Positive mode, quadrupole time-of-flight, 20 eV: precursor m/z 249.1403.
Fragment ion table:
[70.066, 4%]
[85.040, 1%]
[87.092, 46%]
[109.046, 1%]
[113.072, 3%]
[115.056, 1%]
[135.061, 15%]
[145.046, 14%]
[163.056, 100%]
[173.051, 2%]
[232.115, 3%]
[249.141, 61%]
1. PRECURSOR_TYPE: [M+H]+
2. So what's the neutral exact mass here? 248.1325
3. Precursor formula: C14H18FN2O+
4. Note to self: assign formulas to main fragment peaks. 163.056 C10H8FO+; 135.061 C9H8F+; 87.092 C4H11N2+
5. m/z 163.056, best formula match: C10H8FO+
6. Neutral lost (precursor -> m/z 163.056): C4H10N2
7. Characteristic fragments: 70.066 = pyrrolinium (proline/pyrrolidine immonium)
8. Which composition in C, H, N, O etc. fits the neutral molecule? C14H17FN2O
9. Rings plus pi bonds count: 7
10. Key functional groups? amide; primary amine; benzene ring; pyrrolidine; aryl fluoride
11. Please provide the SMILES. NC1CCN(C(=O)C2CC2c2cccc(F)c2)C1
